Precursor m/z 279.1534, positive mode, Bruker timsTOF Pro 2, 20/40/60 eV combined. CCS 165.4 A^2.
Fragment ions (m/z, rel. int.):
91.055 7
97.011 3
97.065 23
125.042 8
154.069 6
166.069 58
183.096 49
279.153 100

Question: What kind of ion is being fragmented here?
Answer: [M+H]+
Question: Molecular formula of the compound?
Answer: C15H22N2OS
Question: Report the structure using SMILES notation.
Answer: Cc1nc2c(s1)CCCC2CNC(=O)C1CC1(C)C
